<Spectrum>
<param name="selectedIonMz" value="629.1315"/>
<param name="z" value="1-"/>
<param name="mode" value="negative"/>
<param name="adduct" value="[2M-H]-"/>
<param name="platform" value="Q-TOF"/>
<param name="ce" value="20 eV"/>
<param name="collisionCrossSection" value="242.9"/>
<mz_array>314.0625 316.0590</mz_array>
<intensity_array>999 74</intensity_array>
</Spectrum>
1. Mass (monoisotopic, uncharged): 315.0696
2. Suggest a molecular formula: C14H18ClNO3S
